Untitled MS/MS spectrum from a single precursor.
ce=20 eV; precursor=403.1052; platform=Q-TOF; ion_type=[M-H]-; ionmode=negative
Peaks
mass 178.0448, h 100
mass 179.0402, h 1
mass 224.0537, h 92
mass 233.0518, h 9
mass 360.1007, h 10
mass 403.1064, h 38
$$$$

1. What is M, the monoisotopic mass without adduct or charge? 404.1119
2. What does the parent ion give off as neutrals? CHNO (isocyanic acid) to 360.1007
3. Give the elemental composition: C19H18F2N4O2S
4. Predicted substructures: amide; aniline nitrogen; benzene ring; thiophene; pyrimidine
5. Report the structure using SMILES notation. c1(N)nc(C)nc2sc(C(=O)NC3CC3c3ccc(OC(F)F)cc3)c(C)c12
6. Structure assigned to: 4-amino-N-[(1R,2S)-2-[4-(difluoromethoxy)phenyl]cyclopropyl]-2,5-dimethylthieno[2,3-d]pyrimidine-6-carboxamide
